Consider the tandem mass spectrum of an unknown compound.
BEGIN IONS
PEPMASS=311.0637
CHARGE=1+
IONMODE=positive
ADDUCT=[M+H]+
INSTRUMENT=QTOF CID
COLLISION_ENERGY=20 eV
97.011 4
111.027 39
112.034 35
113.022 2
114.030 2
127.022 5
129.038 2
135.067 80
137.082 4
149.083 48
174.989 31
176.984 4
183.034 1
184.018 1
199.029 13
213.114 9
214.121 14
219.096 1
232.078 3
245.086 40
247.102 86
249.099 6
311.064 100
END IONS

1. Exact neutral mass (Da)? 310.0558
2. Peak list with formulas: 199.029 C6H7N4O2S+; 174.989 C6H7O2S2+; 135.067 C6H7N4+; 112.034 C6H8S+; 111.027 C6H7S+
3. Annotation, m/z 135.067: C6H7N4+
4. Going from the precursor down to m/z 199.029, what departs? C6H8S
5. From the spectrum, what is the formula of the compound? C12H14N4O2S2
6. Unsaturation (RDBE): 8
7. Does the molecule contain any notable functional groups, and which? nitrile; sulfonamide; thiophene; pyrazole
8. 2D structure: Cc1cc(S(=O)(=O)Nc2nn(C)c(C)c2C#N)sc1C
